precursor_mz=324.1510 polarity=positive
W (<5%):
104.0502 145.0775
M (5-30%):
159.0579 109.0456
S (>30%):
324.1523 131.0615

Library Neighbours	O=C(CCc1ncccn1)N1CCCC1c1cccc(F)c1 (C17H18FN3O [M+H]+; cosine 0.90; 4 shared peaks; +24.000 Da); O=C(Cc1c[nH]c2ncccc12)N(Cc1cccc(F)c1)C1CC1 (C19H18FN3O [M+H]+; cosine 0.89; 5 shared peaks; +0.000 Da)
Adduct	[M+H]+
Candidate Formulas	C19H18FN3O (+1.0 ppm), C14H18F5N3 (+5.1 ppm), C11H22F5N3S (-5.4 ppm), C9H22ClN9S (+9.2 ppm); 36 CHNOPSFCl formulas within 10 ppm
Formula	C19H18FN3O
Fragments	109.0456 C7H6F+
Diagnostic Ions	109.0456 = fluorobenzyl
Smiles	O=C(Cc1c[nH]c2ncccc12)N(Cc1ccccc1F)C1CC1
Instrument	Bruker timsTOF Pro 2
Collision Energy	20/40/60 eV combined
Ccs	178.9
